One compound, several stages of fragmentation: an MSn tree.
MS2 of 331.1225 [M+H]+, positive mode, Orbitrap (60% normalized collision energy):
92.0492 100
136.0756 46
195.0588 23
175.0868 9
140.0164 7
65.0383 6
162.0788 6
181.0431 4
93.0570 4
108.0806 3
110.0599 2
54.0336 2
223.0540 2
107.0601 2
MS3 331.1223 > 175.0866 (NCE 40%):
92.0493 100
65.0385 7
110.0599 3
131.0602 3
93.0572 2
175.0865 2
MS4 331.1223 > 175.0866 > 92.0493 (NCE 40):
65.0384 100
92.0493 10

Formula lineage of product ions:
C16H19N4O2S+ -(C6H8N2OS)-> C10H11N2O+ -(C4H5NO)-> C6H6N+
formula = C16H18N4O2S
smiles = c1(=O)cc(CC)nc2n1C(CC(=O)NCc1ccncc1)CS2
